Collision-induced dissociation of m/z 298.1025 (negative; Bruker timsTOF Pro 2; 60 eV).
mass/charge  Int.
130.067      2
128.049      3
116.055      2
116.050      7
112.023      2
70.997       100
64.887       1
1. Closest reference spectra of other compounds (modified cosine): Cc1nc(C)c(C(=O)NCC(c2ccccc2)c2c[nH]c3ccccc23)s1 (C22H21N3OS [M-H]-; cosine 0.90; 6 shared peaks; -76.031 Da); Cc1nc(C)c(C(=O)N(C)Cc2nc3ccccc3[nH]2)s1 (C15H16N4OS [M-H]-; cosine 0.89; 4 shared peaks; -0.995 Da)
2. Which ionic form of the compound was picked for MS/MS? [M-H]-
3. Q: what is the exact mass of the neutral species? 299.1092
4. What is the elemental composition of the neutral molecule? C16H17N3OS
5. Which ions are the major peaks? 116.050 C8H6N-
6. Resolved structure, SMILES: Cc1nc(C)c(C(=O)NCCc2c[nH]c3ccccc23)s1
